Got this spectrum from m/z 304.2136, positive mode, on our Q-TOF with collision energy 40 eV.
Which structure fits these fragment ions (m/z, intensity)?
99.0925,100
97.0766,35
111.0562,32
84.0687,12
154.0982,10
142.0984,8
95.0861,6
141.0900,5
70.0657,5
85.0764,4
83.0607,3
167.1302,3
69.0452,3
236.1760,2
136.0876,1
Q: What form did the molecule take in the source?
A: [M+H]+
Q: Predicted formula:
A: C16H25N5O
Q: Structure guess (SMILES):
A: CN1CCN(C(=O)NCCC2=CCCC2)CC1c1ncc[nH]1
